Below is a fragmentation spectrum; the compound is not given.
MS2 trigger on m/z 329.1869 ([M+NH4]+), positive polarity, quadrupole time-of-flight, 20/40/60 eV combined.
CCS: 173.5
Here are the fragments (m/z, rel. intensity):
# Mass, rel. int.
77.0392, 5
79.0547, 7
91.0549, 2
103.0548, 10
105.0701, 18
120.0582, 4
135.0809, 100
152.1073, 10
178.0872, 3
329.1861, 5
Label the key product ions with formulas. 135.0809 C9H11O+, 105.0701 C8H9+, 103.0548 C8H7+
Assignment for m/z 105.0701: C8H9+
For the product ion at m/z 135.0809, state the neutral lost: C10H14N2O2
Which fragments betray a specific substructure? 91.0549 = benzyl/tropylium; 77.0392 = phenyl
Which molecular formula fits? C19H21NO3
Degrees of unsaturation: 10
Substructure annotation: amide; phenol; benzene ring
Predicted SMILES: Cc1ccc(CC(=O)NC2CCCOc3ccccc32)cc1O
